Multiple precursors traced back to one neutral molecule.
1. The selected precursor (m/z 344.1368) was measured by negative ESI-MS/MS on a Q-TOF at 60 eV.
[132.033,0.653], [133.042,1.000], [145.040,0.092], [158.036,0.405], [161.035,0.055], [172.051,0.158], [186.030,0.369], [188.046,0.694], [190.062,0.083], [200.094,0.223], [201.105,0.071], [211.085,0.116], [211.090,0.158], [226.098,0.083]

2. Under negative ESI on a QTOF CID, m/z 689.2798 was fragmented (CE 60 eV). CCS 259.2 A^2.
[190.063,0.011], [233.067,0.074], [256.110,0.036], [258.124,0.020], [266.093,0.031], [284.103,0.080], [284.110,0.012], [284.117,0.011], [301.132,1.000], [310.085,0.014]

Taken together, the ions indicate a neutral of 345.1441 from 344.1368 as [M-H]-; 345.1435 from 689.2798 as [2M-H]-.
- Composition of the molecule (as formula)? C16H19N5O4
- Formula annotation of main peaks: from the [M-H]- precursor, 188.046 C9H6N3O2-, 186.030 C9H4N3O2-, 172.051 C9H6N3O-, 158.036 C8H4N3O-, 133.042 C7H5N2O-
- SMILES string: NC(=O)C(NC(=O)c1ccc2c(c1)[nH]c(=O)n2C1CCCC1)C(N)=O
